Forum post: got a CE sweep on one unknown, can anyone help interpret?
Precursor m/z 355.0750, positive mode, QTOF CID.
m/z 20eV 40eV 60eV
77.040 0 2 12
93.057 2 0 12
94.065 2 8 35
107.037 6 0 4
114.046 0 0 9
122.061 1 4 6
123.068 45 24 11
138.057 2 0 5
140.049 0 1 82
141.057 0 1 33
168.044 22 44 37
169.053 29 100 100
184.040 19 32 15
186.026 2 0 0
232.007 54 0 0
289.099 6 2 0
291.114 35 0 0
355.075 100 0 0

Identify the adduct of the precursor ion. [M+H]+. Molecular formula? C18H14N2O4S. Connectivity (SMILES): COc1cccc(NS(=O)(=O)c2ccc3c4c(cccc24)C(=O)N3)c1.
